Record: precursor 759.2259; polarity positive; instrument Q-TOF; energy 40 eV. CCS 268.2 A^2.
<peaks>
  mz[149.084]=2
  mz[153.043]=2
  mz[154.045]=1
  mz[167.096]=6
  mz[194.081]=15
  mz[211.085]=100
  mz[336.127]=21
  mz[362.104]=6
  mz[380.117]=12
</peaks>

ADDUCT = [2M+H]+
FORMULA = C18H21NO6S
FRAGMENTS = 380.117 C18H22NO6S+; 362.104 C18H20NO5S+; 336.127 C17H22NO4S+; 194.081 C10H12NO3+
GROUPS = carboxylic acid; alcohol; aniline nitrogen; sulfonamide; benzene ring
SMILES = CCc1ccc(S(=O)(=O)Nc2ccc(C(=O)O)cc2OCCCO)cc1
